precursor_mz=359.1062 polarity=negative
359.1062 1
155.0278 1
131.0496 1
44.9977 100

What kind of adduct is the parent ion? [M+HCOO]-. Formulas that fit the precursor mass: C12H18F4N2OS (+1.3 ppm), C16H20ClFO3 (-1.6 ppm), C17H18N2O2S (-2.9 ppm), C8H17F2N6O3P (+3.9 ppm), C25H14 (-4.9 ppm); 28 CHNOPSFCl formulas within 5 ppm. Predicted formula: C17H18N2O2S. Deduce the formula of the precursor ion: C18H19N2O4S-. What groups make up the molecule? urea; benzene ring; furan; thiophene. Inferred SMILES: CC(Cc1cc2ccccc2o1)NC(=O)NCc1cccs1. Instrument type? Orbitrap ID-X. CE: merged NCE 15/20/60.
